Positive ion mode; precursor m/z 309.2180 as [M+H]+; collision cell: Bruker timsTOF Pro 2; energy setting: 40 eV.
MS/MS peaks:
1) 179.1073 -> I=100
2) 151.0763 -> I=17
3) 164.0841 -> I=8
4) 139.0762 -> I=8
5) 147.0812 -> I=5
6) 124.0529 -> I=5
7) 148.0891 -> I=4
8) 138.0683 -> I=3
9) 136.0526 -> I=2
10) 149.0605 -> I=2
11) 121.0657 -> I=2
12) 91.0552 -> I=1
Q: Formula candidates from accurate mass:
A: C17H28N2O3 (+2.4 ppm), C15H33O4P (-3.0 ppm), C15H30F2N2S (+3.1 ppm), C12H26F2N6O (-9.4 ppm); 14 CHNOPSFCl formulas within 10 ppm
Q: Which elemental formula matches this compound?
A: C17H28N2O3
Q: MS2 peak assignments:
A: 179.1073 C11H15O2+, 164.0841 C10H12O2+, 147.0812 C10H11O+, 139.0762 C8H11O2+, 124.0529 C7H8O2+
Q: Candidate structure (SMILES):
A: CCCC(N)CNC(=O)C(C)(C)c1ccc(OC)c(OC)c1
